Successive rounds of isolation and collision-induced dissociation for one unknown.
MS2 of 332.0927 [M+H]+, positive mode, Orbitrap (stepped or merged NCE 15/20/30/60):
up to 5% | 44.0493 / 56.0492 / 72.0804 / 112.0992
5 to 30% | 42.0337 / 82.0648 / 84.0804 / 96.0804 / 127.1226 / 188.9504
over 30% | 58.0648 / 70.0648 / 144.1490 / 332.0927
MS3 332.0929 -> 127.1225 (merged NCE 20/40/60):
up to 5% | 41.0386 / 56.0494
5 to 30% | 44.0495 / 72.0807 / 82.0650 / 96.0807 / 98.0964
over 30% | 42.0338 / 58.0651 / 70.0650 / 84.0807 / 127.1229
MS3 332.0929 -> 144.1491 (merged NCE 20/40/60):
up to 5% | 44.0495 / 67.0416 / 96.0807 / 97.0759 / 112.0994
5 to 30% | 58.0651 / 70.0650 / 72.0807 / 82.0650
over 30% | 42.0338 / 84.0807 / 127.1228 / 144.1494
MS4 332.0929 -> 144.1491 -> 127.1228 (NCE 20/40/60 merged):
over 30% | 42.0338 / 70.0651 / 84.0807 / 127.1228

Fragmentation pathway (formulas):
C14H20Cl2N3O2+ -(C7H5Cl2NO2)-> C7H15N2+
C14H20Cl2N3O2+ -(C7H2Cl2O2)-> C7H18N3+ -(H3N)-> C7H15N2+
Predicted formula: C14H19Cl2N3O2
What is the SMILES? Clc1cc(Cl)cc(O)c1C(=O)NCC1CN(C)CCN1C
